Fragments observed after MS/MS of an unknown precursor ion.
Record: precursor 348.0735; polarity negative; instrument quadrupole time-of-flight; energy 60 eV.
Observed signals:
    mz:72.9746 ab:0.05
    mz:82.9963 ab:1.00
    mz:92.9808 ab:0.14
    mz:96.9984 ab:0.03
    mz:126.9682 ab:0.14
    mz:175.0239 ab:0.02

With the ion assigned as [M-H]-, the free molecule has mass 348.0735 + 1.0073 = 349.0808.
95 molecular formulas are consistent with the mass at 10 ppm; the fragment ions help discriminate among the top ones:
C17H19NO3S2 +0.4 ppm, 100%
C12H20ClN5OS2 +2.9 ppm, 100%
C14H20FNO4S2 -2.9 ppm, 100%
Tied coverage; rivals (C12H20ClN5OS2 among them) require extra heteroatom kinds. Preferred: C17H19NO3S2, +0.4 ppm, RDBE 9.
Candidate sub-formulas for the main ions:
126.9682 C5H3S2-, loss of C12H15NO3
82.9963 C4H3S-, loss of C13H15NO3S
72.9746 C2HOS-, loss of C15H17NO2S
These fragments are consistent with N-[cyclopropyl(4-methoxyphenyl)methyl]-2-(thiophene-2-sulfinyl)acetamide, C17H19NO3S2 (COc1ccc(C(NC(=O)CS(=O)c2cccs2)C2CC2)cc1).
